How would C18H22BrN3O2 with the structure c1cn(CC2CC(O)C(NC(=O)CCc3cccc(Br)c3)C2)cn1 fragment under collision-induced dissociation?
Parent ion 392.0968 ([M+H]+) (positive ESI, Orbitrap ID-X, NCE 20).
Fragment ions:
over 30%: 392.097. 5 to 30%: 69.045 96.081 324.060. up to 5%: 114.091 228.002.
